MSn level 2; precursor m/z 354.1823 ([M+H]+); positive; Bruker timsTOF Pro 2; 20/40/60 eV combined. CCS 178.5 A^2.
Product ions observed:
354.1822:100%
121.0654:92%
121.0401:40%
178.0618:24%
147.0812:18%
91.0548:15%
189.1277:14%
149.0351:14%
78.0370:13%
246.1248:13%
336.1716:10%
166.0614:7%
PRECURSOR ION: C20H24N3O3+
FRAGMENTS: 178.0618 C8H8N3O2+, 121.0654 C8H9O+, 121.0401 C6H5N2O+
FORMULA: C20H23N3O3
GROUPS: amide, methoxy, benzene ring, pyridine
SMILES: C1(c2ccc(OC)cc2)CCCCCN1C(=O)c1ccc(C(N)=O)cn1
